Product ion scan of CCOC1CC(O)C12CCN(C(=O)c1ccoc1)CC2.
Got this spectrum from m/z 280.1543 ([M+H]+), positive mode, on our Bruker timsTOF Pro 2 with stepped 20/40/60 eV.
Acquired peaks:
93.071|21 95.013|1000 105.070|23 122.097|42 216.103|57 234.113|65 280.155|397
CCS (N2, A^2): 164.7
